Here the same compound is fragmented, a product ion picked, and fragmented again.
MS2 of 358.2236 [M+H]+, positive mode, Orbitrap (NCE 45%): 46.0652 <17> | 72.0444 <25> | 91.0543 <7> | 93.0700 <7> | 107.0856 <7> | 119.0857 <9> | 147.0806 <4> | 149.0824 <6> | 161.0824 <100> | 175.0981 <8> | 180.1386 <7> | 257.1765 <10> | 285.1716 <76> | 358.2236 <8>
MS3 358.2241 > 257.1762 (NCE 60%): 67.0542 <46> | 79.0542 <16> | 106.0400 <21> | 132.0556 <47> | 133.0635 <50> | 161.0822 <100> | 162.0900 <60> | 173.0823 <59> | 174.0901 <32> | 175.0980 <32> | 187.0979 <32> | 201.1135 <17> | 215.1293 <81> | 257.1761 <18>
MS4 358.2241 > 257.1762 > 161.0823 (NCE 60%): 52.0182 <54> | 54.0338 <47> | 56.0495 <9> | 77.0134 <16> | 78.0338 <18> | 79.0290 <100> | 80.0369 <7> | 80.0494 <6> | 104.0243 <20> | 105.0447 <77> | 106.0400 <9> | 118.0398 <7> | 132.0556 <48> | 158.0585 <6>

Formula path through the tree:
C19H28N5O2+ -(C4H7NO2)-> C15H21N4+ -(C7H12)-> C8H9N4+
From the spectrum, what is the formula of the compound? C19H27N5O2
Putative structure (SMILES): CCc1nc(C#N)cc(N2CCC(C3CCC(C(=O)N(C)C)O3)CC2)n1
